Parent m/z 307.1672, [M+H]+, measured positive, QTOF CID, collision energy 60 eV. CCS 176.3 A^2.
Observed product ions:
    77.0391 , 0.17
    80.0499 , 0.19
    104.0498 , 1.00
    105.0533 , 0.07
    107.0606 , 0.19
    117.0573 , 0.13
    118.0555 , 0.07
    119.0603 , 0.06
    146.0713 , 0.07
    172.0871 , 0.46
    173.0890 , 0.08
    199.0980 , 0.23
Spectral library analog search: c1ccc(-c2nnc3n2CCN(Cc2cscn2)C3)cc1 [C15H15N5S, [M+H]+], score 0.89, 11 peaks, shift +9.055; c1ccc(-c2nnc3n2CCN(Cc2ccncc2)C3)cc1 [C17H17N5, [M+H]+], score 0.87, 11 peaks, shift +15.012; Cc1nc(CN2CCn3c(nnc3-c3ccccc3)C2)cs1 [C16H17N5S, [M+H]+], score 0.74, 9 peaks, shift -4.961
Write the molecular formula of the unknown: C17H18N6
Are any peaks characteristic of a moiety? 77.0391 = phenyl
2D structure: Cc1cnc(CN2CCn3c(nnc3-c3ccccc3)C2)cn1
Record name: 2-methyl-5-({3-phenyl-5H,6H,7H,8H-[1,2,4]triazolo[4,3-a]pyrazin-7-yl}methyl)pyrazine
